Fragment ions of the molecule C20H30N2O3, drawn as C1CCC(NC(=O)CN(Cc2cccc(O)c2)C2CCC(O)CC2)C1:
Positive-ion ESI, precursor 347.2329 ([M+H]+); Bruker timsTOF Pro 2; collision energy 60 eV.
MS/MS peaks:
major (over 30%): 107.0498
moderate (5 to 30%): 79.0545, 77.0389
minor (up to 5%): 81.0700
